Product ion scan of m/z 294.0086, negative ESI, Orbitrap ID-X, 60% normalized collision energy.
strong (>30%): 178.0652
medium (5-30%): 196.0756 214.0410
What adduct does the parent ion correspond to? [M-H]-. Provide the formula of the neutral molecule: C14H11Cl2NO2. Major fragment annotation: 214.0410 C13H9ClN-, 196.0756 C13H10NO-, 178.0652 C13H8N-. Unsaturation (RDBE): 9.
